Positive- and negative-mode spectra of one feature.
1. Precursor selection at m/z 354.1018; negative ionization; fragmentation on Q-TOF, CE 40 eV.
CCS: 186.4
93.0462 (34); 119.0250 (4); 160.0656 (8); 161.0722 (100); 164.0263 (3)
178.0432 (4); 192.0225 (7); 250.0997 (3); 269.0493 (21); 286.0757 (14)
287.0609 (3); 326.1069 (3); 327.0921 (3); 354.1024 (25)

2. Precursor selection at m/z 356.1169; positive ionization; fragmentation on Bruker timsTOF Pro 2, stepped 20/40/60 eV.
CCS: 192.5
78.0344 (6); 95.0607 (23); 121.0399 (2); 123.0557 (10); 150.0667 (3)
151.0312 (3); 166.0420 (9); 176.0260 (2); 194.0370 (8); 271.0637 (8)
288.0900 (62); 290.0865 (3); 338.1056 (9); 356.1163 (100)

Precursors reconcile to 355.1091 from 354.1018 as [M-H]-, 355.1096 from 356.1169 as [M+H]+.
1. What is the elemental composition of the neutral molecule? C19H18ClN3O2
2. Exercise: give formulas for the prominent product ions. from the [M+H]+ precursor, 338.1056 C19H17ClN3O+; 288.0900 C15H15ClN3O+; 166.0420 C9H9ClN+; 123.0557 C6H7N2O+; 95.0607 C5H7N2+
3. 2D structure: O=C(Nc1cc(C(=O)N2CCc3c(Cl)cccc3C2)ccn1)C1CC1
